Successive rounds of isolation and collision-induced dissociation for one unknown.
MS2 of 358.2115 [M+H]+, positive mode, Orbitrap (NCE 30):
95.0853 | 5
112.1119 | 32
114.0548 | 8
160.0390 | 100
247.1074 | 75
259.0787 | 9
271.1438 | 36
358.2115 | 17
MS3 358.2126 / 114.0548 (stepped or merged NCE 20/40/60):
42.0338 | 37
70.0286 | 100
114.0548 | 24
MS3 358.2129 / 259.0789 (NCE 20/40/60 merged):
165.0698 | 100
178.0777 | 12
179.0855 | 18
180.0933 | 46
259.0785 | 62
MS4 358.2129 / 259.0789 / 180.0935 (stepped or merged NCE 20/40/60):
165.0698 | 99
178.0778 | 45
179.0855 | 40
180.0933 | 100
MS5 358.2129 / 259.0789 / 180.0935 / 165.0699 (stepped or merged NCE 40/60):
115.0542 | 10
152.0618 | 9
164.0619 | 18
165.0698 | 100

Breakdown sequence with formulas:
C20H28N3O3+, minus C15H20N2O gives C5H8NO2+
Elemental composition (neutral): C20H27N3O3
Write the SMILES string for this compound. Cc1cc(C(=O)N2CCOCC2)ccc1NC(=O)N1CCC(C2CC2)C1
